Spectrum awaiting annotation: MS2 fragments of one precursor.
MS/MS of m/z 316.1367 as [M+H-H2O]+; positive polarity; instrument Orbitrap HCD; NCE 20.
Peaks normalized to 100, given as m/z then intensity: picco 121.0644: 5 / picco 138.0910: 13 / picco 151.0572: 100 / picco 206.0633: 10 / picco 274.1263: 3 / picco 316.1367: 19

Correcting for [M+H-H2O]+, the parent compound comes out at 316.1367 + 17.0033 = 333.1400 Da.
23 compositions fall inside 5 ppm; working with C18H23NO3S (+0.4 ppm; RDBE 8).
Candidate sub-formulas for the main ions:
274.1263 C16H20NOS+, loss of C2H2O
206.0633 C11H12NOS+, loss of C7H10O
151.0572 C9H11S+, loss of C9H11NO2
138.0910 C8H12NO+, loss of C10H10OS
121.0644 C8H9O+, loss of C10H13NOS
Q: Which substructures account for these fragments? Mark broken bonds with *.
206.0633 *CNC(=O)C1(c2cccs2)CCCC1
151.0572 *C1(c2cccs2)CCCC1
138.0910 *NCC(*)c1cc(C)oc1C
121.0644 *CC(*)c1cc(C)oc1C
Confirmed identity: N-(2-(2,5-dimethylfuran-3-yl)-2-hydroxyethyl)-1-(thiophen-2-yl)cyclopentane-1-carboxamide, C18H23NO3S, C(=O)(NCC(O)c1cc(C)oc1C)C1(c2cccs2)CCCC1
